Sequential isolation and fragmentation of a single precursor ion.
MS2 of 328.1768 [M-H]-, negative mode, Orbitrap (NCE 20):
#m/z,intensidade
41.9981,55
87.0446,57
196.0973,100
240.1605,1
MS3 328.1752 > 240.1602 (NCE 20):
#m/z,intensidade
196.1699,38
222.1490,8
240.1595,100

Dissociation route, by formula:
C16H26NO6- -(C3H4O3)-> C13H22NO3-
FORMULA: C16H27NO6
CLASS: Carboxylic acids and derivatives / Amino acids, peptides, and analogues
SMILES: C(C)(C)C(=O)OC(C)OC(=O)NCC1(CC(=O)O)CCCCC1
NAME: Gabapentin enacarbil
